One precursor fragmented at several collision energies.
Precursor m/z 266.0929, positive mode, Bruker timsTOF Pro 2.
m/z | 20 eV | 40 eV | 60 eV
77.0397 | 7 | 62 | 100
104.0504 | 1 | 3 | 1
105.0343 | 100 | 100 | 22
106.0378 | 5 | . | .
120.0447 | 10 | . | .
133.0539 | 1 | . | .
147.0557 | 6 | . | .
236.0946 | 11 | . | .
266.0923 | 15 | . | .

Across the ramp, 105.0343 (C7H5O+) is the base peak at the low end and 77.0397 (C6H5+) at the high end.
Question: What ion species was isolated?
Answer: [M+H]+
Question: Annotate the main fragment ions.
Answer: 105.0343 C7H5O+, 77.0397 C6H5+
Question: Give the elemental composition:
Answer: C15H11N3O2
Question: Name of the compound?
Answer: N-(4-phenyl-1,2,5-oxadiazol-3-yl)benzamide
Question: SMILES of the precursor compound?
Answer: O=C(Nc1nonc1-c1ccccc1)c1ccccc1
